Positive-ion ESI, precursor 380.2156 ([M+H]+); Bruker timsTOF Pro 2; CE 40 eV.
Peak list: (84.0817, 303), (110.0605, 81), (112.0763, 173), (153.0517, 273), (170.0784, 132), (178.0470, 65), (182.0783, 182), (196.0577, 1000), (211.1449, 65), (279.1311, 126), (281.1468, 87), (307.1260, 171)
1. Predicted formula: C20H27F2N3O2
2. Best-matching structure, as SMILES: CC(C)CNC(=O)N1CCCC(C(=O)N2CCc3c(F)cc(F)cc3C2)C1
